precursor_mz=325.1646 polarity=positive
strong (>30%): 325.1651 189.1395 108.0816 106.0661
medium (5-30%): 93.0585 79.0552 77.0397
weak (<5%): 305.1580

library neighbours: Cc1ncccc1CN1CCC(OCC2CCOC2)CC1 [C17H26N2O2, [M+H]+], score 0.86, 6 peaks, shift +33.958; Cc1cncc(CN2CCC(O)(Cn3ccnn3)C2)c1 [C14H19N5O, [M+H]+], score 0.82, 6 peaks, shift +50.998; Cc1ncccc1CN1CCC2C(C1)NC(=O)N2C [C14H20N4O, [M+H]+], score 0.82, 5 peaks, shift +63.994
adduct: [M+H]+
candidate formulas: C11H17FN10O (+0.7 ppm), C16H19F3N4 (+3.5 ppm), C12H26Cl2N6 (-7.0 ppm), C15H23F3O4 (+7.6 ppm); 33 CHNOPSFCl formulas within 10 ppm
formula: C16H19F3N4
smiles: Cc1cncc(CN2CCCC(n3ccc(C(F)(F)F)n3)C2)c1
instrument: Bruker timsTOF Pro 2
collision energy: stepped 20/40/60 eV
ccs: 169.1
